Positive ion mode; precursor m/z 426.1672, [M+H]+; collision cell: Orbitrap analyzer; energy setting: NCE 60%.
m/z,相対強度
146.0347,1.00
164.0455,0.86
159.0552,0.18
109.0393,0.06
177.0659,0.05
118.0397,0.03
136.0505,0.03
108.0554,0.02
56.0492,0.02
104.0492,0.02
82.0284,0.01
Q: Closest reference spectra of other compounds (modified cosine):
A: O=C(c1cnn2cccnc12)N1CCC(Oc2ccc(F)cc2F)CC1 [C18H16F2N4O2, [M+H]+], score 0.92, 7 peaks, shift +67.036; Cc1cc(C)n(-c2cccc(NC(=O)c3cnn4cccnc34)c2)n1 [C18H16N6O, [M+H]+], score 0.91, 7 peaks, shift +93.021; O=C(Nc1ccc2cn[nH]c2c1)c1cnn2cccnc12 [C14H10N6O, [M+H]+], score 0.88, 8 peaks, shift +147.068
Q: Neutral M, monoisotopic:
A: 425.1600
Q: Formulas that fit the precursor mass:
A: C23H19N7O2 (-0.2 ppm), C13H25F2N9OS2 (+1.8 ppm), C19H28Cl2F3N3 (-3.1 ppm), C15H31F3NO5PS (-3.2 ppm), C18H29ClFNO7 (-4.1 ppm); 84 CHNOPSFCl formulas within 5 ppm
Q: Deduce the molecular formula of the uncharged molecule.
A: C23H19N7O2
Q: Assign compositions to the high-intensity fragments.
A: 177.0659 C9H9N2O2+, 159.0552 C9H7N2O+, 146.0347 C7H4N3O+
Q: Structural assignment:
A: Cc1cc(NC(=O)c2nn(C)c3ccccc23)ccc1NC(=O)c1cnn2cccnc12
